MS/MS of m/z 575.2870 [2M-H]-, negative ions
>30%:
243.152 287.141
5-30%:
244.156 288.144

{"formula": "C16H20N2O3", "smiles": "Cc1nc(C(=O)N(C)CC2CC=CCC2)ccc1C(=O)O", "instrument": "Bruker timsTOF Pro 2", "collision_energy": "40 eV", "ccs": "241.5"}
